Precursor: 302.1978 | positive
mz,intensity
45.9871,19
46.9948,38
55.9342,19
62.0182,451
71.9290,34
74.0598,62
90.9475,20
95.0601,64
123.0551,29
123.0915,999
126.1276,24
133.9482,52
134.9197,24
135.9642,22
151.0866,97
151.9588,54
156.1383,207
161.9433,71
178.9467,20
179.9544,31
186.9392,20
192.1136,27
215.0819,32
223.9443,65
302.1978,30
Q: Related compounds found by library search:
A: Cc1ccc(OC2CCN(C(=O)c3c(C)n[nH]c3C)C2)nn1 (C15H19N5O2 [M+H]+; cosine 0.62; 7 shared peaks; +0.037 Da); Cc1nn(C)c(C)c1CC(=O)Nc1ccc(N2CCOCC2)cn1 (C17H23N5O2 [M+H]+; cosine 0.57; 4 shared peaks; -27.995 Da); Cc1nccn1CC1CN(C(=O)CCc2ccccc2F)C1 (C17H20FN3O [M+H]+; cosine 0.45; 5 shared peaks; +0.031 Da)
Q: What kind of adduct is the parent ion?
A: [M+H]+
Q: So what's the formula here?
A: C16H23N5O
Q: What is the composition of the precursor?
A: C16H24N5O+
Q: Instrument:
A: Orbitrap ID-X
Q: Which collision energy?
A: 30% (normalized)
